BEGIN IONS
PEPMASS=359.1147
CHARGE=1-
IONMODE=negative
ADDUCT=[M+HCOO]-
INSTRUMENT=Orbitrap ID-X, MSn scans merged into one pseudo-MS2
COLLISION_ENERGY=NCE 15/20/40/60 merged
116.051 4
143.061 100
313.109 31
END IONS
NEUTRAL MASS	314.1168
CANDIDATE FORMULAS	C13H21F3O3S (+0.5 ppm), C19H14N4O (-0.8 ppm), C13H19ClF4N2 (-2.5 ppm); 25 CHNOPSFCl formulas within 5 ppm
FORMULA	C19H14N4O
FRAGMENTS	313.109 C19H13N4O-, 143.061 C9H7N2-
NEUTRAL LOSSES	CH2O2 (formic acid from the adduct) to 313.109
CLASS	Quinolines and derivatives
SMILES	O=C(Nc1ccc2ncccc2c1)Nc1ccc2ncccc2c1
NAME	1,3-Di-6-quinolylurea
